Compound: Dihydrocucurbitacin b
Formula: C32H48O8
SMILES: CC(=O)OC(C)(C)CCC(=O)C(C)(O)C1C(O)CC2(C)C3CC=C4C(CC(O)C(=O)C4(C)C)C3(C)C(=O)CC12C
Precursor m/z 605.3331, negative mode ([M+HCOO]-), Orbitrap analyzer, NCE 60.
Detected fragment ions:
# below 5%
301.1802 [C19H25O3-], 135.0810 [C9H11O-], 44.9977 [CHO2-]
# 5-30%
341.2116 [C22H29O3-], 165.0914 [C10H13O2-]
# above 30% of base peak
59.0133 [C2H3O2-]
